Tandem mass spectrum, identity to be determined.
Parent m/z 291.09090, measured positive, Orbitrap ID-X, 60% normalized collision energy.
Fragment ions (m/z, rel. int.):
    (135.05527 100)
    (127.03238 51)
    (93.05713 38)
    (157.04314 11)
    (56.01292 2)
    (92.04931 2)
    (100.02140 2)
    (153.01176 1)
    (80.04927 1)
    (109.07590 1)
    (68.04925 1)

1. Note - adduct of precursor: [M+H]+
2. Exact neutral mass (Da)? 290.0837
3. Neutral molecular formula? C13H14N4O2S
4. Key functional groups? urea, pyridine, thiazole
5. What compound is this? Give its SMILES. O=C(NCc1cccnc1)Nc1nc2c(s1)COCC2
